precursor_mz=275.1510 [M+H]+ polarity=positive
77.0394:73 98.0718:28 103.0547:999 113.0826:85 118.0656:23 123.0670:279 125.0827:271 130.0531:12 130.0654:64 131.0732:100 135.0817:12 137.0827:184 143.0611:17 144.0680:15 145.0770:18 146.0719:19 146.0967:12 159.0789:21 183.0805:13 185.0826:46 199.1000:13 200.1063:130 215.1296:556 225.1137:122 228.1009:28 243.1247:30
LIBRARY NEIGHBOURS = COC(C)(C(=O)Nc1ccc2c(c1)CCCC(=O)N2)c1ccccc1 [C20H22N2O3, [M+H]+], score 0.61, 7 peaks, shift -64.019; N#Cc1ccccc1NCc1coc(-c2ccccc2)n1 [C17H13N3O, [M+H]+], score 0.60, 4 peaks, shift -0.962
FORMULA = C14H18N4O2
DIAGNOSTIC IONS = 77.0394 = phenyl
GROUPS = amide, methoxy, benzene ring
SMILES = n1(C)nc(NC(=O)C(C)(OC)c2ccccc2)nc1C
INSTRUMENT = Bruker timsTOF Pro 2
COLLISION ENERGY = 40 eV
CCS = 168.9
